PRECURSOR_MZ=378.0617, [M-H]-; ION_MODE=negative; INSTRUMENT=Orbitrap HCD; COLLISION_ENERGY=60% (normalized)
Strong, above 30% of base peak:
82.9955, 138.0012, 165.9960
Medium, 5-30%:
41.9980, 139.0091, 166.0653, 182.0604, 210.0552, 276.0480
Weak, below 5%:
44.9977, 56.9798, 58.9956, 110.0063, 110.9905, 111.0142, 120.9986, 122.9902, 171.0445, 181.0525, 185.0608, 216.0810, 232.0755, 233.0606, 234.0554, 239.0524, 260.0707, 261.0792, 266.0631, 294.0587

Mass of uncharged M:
379.0701
What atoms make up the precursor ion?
C21H16NO2S2-
Major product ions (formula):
182.0604 C12H8NO-, 165.9960 C7H4NO2S-, 139.0091 C6H5NOS-, 138.0012 C6H4NOS-, 82.9955 C4H3S-
Peak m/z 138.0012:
C6H4NOS-
The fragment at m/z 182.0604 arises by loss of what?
C9H8OS2
Chemical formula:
C21H17NO2S2
What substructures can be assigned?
amide, alcohol, benzene ring, thiophene
Compound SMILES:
O=C(NCC(O)(c1ccsc1)c1cccs1)c1cccc2ccccc12
